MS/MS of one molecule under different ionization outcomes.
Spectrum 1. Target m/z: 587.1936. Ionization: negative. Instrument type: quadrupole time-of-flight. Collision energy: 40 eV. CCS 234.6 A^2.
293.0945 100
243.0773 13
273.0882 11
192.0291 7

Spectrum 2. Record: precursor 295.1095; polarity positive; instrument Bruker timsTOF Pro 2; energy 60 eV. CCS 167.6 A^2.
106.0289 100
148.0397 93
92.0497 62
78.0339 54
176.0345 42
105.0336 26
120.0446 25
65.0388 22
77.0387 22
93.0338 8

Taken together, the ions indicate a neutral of 294.1004 from 587.1936 as [2M-H]-; 294.1022 from 295.1095 as [M+H]+.
What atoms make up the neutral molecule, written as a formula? C14H15FN2O4. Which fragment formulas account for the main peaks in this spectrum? from the [M+H]+ precursor, 176.0345 C9H6NO3+, 148.0397 C8H6NO2+, 106.0289 C6H4NO+, 92.0497 C6H6N+, 78.0339 C5H4N+. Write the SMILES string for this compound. O=C1COc2ccc(C(=O)N3CC(F)CC3CO)cc2N1. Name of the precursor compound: 6-[(2S,4S)-4-fluoro-2-(hydroxymethyl)pyrrolidine-1-carbonyl]-3,4-dihydro-2H-1,4-benzoxazin-3-one.
